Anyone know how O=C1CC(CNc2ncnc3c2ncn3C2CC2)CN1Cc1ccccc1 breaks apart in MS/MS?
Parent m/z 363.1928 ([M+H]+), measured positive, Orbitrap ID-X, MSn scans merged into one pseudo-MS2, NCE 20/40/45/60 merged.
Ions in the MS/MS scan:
masses = { 51.0229,63.0229,65.0385,91.0541,188.0931,228.1245,256.1195,363.1924 };
heights = { 4,5,38,100,6,5,4,22 };
ann = ["C4H3+","C5H3+","C5H5+","C7H7+","C9H10N5+","C12H14N5+","C13H14N5O+","C20H23N6O+"]
